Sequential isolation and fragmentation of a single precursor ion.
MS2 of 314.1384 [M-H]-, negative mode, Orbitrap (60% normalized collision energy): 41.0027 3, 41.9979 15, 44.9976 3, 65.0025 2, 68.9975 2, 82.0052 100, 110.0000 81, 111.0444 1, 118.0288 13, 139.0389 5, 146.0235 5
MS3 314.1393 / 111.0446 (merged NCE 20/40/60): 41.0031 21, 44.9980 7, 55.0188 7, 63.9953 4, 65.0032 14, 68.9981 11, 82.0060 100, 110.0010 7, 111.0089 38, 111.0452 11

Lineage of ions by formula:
C18H20NO4-, minus C12H13NO2 gives C6H7O2-
formula: C18H21NO4
smiles: CCCCc1ccc(NC(=O)c2cc(=O)c(OCC)co2)cc1
name: N-(4-butylphenyl)-5-ethoxy-4-oxo-4H-pyran-2-carboxamide
